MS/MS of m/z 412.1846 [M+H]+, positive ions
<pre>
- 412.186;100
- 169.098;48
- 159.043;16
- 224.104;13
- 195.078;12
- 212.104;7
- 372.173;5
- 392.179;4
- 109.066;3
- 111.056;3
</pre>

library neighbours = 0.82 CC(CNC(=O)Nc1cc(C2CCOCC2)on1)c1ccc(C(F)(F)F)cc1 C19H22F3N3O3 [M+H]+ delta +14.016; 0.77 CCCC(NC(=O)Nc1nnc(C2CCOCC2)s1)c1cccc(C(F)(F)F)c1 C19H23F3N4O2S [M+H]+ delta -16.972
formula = C20H24F3N3O3
rdbe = 9
smiles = CC(C)(CNC(=O)Nc1cc(C2CCOCC2)on1)c1ccc(C(F)(F)F)cc1
instrument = Bruker timsTOF Pro 2
collision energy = 20/40/60 eV combined
ccs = 191.6
